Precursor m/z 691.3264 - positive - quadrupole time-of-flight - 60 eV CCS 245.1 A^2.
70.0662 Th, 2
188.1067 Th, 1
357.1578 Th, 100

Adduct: [2M+Na]+
Neutral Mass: 334.1681
Formula: C21H22N2O2
Fragments: 357.1578 C21H22N2NaO2+
Groups: amide, benzene ring, pyrrolidine
Smiles: C1CCC(C(=O)N2CCc3ccccc32)N1C(=O)Cc1ccccc1
Name: 1-[2-(2,3-dihydro-1H-indole-1-carbonyl)pyrrolidin-1-yl]-2-phenylethan-1-one
